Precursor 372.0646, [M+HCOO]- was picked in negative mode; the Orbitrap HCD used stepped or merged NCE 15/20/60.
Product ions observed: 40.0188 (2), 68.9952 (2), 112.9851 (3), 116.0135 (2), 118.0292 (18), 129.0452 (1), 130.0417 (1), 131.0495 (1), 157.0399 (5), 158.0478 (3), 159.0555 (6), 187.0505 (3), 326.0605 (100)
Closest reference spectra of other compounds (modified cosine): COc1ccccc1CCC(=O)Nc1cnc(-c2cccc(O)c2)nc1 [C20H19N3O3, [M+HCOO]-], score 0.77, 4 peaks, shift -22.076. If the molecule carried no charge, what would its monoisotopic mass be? 327.0678. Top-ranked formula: C16H13N3O3S. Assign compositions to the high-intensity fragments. 159.0555 C9H7N2O-, 157.0399 C9H5N2O-. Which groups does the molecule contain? amide; benzene ring; thiophene; pyrazole. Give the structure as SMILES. O=C(NCc1ccsc1)c1cc(-c2ccc3c(c2)OCO3)n[nH]1.
